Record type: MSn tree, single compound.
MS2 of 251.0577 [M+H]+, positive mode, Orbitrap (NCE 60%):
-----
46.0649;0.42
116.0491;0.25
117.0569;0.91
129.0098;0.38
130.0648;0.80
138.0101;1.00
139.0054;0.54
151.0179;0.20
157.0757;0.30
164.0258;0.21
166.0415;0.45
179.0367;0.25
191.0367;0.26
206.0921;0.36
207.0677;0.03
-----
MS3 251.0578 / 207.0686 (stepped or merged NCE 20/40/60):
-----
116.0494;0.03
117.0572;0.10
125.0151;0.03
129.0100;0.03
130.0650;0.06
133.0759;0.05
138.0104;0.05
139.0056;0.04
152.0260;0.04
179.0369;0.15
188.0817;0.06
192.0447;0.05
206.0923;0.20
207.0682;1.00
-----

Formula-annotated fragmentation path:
C12H12ClN2O2+, minus CO2 gives C11H12ClN2+
formula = C12H11ClN2O2
smiles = CCc1c(C(=O)O)cnn1-c1ccccc1Cl
